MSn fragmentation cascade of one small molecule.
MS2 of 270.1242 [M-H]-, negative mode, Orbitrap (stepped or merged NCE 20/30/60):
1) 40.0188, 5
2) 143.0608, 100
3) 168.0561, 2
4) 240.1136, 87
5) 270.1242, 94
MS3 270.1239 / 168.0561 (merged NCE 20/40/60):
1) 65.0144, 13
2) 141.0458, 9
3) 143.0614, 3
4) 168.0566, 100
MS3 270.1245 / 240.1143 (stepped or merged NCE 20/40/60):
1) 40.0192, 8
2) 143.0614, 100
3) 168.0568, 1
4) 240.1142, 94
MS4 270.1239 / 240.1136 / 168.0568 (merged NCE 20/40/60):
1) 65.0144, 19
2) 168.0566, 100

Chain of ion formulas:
C15H16N3O2-, minus C5H10O2 gives C10H6N3-
C15H16N3O2-, minus CH2O gives C14H14N3O-, minus C4H8O gives C10H6N3-
FORMULA	C15H17N3O2
SMILES	N(CC1(C)COC1)C(=O)c1cnc(-c2ccccc2)[nH]1
